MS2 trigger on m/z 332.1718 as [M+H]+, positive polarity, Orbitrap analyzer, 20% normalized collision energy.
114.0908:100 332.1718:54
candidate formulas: C15H29Cl2F2N (0.0 ppm), C16H21N5O3 (+0.3 ppm), C16H29NO2S2 (+1.7 ppm), C13H22FN5O4 (-3.2 ppm); 19 CHNOPSFCl formulas within 5 ppm
formula: C16H21N5O3
smiles: O=C(Nc1cnn(CCN2CCOCC2)c1)c1cc(C2CC2)on1
